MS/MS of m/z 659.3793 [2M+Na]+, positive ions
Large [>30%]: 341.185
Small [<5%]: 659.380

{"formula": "C18H26N2O3", "precursor_ion": "C36H52N4NaO6+", "instrument": "Bruker timsTOF Pro 2", "collision_energy": "stepped 20/40/60 eV", "ccs": "258.7"}
